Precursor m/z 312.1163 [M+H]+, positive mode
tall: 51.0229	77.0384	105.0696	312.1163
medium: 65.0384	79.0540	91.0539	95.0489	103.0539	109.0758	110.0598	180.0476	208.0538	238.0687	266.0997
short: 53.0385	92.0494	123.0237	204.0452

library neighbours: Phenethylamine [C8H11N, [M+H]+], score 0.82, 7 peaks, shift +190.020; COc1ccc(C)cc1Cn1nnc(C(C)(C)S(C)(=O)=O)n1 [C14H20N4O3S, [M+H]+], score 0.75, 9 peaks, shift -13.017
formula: C17H17N3OS
fragments: 208.0538 C9H10N3OS+, 105.0696 C8H9+, 103.0539 C8H7+, 91.0539 C7H7+, 79.0540 C6H7+, 77.0384 C6H5+
diagnostic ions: 91.0539 = benzyl/tropylium, 77.0384 = phenyl
rdbe: 11
groups: benzene ring; thiophene
name: 3-(2-phenylethyl)-5,6,7,8-tetrahydro[1]benzothieno[2,3-d][1,2,3]triazin-4(3H)-one
smiles: O=c1c2c3c(sc2nnn1CCc1ccccc1)CCCC3
instrument: Orbitrap ID-X, MSn scans merged into one pseudo-MS2
collision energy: NCE 20/30/40/60 merged
